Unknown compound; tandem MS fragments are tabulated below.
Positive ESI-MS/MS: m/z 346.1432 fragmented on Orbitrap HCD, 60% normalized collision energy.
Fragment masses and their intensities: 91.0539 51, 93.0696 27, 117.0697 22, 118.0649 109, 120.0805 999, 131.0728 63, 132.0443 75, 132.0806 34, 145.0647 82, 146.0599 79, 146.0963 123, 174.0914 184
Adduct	[M+H]+
Formula	C22H19NO3
Smiles	Cc1ccc(N2CC(C(=O)Oc3cccc4ccccc34)CC2=O)cc1
Name	naphthalen-1-yl 1-(4-methylphenyl)-5-oxopyrrolidine-3-carboxylate
